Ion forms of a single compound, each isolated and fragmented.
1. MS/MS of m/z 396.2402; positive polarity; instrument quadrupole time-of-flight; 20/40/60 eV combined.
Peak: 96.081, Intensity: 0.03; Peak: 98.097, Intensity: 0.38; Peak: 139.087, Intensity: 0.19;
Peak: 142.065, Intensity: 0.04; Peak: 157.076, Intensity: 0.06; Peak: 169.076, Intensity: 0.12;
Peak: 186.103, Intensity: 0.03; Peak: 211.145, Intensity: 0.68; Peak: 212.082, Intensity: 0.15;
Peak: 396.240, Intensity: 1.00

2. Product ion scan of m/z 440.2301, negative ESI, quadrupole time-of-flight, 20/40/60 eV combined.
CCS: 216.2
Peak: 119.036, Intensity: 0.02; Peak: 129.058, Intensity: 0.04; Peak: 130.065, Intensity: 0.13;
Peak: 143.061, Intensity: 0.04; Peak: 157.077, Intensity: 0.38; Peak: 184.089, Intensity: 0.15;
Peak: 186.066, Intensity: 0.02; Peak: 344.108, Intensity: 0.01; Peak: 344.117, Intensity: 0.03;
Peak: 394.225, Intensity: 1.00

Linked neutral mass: 395.2329 from 396.2402 as [M+H]+; 395.2319 from 440.2301 as [M+HCOO]-
{"formula": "C22H29N5O2", "fragments": "from the [M+H]+ precursor, 212.082 C12H10N3O+, 211.145 C11H19N2O2+, 169.076 C11H9N2+, 139.087 C7H11N2O+, 98.097 C6H12N+", "smiles": "O=C(NC1CCN(CC2CCOC2)CC1)N1Cc2cnn(-c3ccccc3)c2C1"}
